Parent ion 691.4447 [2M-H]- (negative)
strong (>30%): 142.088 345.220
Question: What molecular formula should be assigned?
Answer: C20H30N2O3
Question: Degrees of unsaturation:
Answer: 7
Question: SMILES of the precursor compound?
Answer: CC(C)C(CNC(=O)N1CCC(C(=O)O)C(C)C1)Cc1ccccc1
Question: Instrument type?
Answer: Bruker timsTOF Pro 2
Question: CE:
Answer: stepped 20/40/60 eV
Question: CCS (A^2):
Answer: 268.5
